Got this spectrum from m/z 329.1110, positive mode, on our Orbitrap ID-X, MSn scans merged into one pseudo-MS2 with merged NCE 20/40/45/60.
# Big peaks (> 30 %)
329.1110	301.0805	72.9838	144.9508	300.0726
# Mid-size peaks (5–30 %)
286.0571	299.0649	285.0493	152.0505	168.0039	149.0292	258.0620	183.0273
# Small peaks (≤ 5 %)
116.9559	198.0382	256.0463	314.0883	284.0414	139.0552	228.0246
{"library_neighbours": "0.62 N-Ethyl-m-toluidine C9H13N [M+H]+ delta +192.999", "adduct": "[M+H]+", "formula": "C18H17FN2OS", "fragments": "301.0805 C16H14FN2OS+; 300.0726 C16H13FN2OS+; 286.0571 C15H11FN2OS+", "smiles": "c1cc(-c2csc(=Nc3ccccc3)n2CC)cc(F)c1OC"}
